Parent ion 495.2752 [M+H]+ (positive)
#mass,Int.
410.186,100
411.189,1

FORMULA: C31H34N4O2
SMILES: CCN(C)C(=O)c1ccc2c(C(=Nc3ccc(CN4CCCCC4)cc3)c3ccccc3)c(O)[nH]c2c1
INSTRUMENT: Orbitrap ID-X
COLLISION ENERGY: 15% (normalized)
